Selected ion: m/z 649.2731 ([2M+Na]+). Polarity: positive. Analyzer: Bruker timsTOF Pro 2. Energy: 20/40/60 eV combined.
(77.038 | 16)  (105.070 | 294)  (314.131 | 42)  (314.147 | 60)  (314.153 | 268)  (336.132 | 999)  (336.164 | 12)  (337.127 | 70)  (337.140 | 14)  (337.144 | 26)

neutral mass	313.1426
formula	C17H19N3O3
fragments	336.132 C17H19N3NaO3+, 105.070 C8H9+
smiles	COC(=O)N1CCc2nn(Cc3ccc(C)cc3)c(=O)cc2C1
